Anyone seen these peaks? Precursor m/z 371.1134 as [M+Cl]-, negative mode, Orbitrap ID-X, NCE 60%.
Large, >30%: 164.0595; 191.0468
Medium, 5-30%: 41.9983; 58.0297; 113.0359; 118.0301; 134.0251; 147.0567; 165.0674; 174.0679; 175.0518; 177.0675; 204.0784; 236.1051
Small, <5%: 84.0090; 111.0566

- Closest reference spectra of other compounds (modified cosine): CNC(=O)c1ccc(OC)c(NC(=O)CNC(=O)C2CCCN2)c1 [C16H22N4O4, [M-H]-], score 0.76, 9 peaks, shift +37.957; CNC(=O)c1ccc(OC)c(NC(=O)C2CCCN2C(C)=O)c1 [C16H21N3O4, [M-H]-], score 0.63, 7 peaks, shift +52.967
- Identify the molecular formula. C15H20N4O5
- Structural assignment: CNC(=O)c1ccc(OC)c(NC(=O)CNC(=O)CNC(C)=O)c1
